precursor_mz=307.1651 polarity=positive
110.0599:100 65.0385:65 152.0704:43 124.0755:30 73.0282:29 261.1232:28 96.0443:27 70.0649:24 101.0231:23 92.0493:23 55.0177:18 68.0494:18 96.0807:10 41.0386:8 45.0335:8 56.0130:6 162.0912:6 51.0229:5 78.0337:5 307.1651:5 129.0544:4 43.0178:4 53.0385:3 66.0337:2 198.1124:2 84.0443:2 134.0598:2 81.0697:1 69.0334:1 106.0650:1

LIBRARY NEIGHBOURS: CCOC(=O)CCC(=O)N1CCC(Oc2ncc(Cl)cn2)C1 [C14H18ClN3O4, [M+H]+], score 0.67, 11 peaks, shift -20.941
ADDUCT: [M+H]+
FORMULA: C16H22N2O4
FRAGMENTS: 152.0704 C8H10NO2+; 124.0755 C7H10NO+; 110.0599 C6H8NO+
SMILES: C(C)OC(=O)CCC(=O)N1CCC(Oc2ccc(C)cn2)C1
INSTRUMENT: Orbitrap ID-X, MSn scans merged into one pseudo-MS2
COLLISION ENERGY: merged NCE 20/30/40/60
